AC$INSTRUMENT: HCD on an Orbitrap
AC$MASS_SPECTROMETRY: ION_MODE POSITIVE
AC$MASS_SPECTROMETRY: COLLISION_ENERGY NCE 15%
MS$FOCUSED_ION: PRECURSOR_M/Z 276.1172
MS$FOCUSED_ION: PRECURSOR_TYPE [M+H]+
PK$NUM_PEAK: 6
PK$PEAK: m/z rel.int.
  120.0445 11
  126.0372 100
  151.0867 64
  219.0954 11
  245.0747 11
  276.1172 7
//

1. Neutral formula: C14H17N3OS
2. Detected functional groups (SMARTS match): amide; aniline nitrogen; benzene ring; thiazole
3. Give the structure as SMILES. CNC(=O)c1ccc(NCc2nc(C)c(C)s2)cc1
